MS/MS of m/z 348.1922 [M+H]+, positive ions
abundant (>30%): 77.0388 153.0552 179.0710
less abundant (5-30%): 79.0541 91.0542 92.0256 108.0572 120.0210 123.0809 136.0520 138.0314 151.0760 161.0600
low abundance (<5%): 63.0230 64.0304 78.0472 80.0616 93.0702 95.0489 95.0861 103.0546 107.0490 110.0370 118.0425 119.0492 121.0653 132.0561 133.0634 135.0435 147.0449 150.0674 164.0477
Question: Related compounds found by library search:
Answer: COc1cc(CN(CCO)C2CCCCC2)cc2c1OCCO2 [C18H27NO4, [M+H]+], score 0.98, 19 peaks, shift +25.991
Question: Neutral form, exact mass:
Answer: 347.1845
Question: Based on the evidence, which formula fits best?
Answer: C18H25N3O4
Question: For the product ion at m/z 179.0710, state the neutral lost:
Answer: C8H15N3O
Question: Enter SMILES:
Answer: C1CCN(Cc2cc(OC)c3c(c2)OCCO3)CC1N1CCNC1=O
Question: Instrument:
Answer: Bruker timsTOF Pro 2
Question: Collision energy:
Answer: 60 eV
Question: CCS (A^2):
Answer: 183.2
